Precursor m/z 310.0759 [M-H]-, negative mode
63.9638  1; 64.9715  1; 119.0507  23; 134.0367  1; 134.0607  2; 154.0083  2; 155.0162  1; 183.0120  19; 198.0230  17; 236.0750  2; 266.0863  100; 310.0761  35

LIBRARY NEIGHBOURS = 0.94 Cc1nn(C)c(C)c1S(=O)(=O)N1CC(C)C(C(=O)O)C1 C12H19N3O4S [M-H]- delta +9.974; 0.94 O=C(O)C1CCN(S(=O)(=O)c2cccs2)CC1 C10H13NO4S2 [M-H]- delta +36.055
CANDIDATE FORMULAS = C13H15FN3O3P (-1.1 ppm), C14H17NO5S (+1.4 ppm), C10H8F3N9 (-7.4 ppm); 54 CHNOPSFCl formulas within 10 ppm
FORMULA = C14H17NO5S
FRAGMENTS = 266.0863 C13H16NO3S-; 198.0230 C8H8NO3S-; 183.0120 C8H7O3S-; 119.0507 C8H7O-
RDBE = 7
SMILES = O=C(O)C1CCCN(S(=O)(=O)c2cccc3c2OCC3)C1
INSTRUMENT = Bruker timsTOF Pro 2
COLLISION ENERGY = 20/40/60 eV combined
CCS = 163.2
